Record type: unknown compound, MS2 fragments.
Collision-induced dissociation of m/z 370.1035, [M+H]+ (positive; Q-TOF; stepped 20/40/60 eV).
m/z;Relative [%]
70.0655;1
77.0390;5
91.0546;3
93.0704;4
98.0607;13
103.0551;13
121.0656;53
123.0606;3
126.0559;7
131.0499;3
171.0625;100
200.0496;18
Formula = C16H17F2N3O3S
Smiles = CC(Sc1nnc(CN2CCCC2=O)o1)c1ccc(OC(F)F)cc1
